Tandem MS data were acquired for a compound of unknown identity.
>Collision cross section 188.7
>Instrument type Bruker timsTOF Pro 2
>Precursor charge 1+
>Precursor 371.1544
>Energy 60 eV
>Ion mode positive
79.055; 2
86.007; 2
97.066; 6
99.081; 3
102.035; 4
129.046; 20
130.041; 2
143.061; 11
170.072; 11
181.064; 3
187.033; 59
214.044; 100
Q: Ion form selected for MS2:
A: [M+H]+
Q: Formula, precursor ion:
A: C19H23N4O2S+
Q: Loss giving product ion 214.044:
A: C8H15NO2
Q: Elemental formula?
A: C19H22N4O2S
Q: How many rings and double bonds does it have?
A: 11
Q: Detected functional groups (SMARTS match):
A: amide; benzene ring; imidazole; thiazole
Q: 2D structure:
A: c12ccccc1nc(-c1cscn1)n2CC(=O)N(C)CC1CCOCC1
